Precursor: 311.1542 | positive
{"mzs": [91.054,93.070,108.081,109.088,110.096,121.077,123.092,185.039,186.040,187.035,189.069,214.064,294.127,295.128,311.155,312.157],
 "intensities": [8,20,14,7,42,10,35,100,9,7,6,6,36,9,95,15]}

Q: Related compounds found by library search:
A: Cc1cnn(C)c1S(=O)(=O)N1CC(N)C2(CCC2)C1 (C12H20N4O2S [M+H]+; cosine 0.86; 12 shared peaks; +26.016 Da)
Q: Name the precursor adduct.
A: [M+H]+
Q: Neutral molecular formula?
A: C14H22N4O2S
Q: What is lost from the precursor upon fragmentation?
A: H3N (ammonia) to 294.127
Q: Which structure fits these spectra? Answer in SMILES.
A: NC1CC(NS(=O)(=O)c2cnn(CC3CC3)c2)C12CCC2
Q: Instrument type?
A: Bruker timsTOF Pro 2
Q: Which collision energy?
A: 20 eV
Q: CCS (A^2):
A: 178.2
